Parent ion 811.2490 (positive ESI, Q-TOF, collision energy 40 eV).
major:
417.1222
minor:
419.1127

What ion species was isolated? [2M+Na]+
Q: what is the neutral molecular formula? C17H22N4O5S
